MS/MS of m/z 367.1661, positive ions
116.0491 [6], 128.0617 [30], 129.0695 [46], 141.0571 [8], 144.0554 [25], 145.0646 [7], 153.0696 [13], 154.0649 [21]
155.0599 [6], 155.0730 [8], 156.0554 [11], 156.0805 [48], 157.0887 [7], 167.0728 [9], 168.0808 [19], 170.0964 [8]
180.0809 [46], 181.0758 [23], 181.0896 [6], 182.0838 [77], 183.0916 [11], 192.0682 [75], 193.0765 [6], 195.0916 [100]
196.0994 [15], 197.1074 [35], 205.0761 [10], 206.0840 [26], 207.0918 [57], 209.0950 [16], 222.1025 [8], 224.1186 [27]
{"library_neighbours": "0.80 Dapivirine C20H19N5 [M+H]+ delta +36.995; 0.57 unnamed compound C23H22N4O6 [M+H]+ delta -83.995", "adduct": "[M+H]+", "candidate_formulas": "C9H25F2N6O5P (-1.1 ppm), C22H18N6 (-1.3 ppm), C21H22N2O4 (+2.4 ppm), C11H20F6N6O (-4.0 ppm); 39 CHNOPSFCl formulas within 5 ppm", "formula": "C22H18N6", "fragments": "224.1186 C14H14N3+, 207.0918 C14H11N2+, 206.0840 C14H10N2+, 182.0838 C12H10N2+, 181.0758 C12H9N2+, 156.0805 C11H10N+, 129.0695 C10H9+, 128.0617 C10H8+", "class": "Benzene and substituted derivatives / Benzonitriles", "smiles": "c1cc(C#N)ccc1Nc1nccc(Nc2c(C)cc(C=CC#N)cc2C)n1", "name": "Rilpivirine", "instrument": "Orbitrap ID-X", "collision_energy": "60% (normalized)"}
